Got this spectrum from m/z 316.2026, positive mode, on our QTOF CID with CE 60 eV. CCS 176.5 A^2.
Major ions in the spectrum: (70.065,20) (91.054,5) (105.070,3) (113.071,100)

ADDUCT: [M+H]+
FORMULA: C18H25N3O2
SMILES: Cc1nc(NC(=O)NC(Cc2ccccc2)C(C)(C)C)oc1C
